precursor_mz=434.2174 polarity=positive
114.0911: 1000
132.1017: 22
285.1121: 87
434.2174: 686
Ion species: [M+H]+
What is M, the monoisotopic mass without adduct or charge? 433.2101
Formula: C23H31NO7
Chemical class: Organoheterocyclic compounds > Isocoumarans > Isobenzofuranones
Common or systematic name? mycophenolate mofetil
Top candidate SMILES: C(CC(C)=CCc1c(O)c2c(c(C)c1OC)COC2=O)C(=O)OCCN1CCOCC1
MS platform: Orbitrap ID-X
Which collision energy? 20% (normalized)
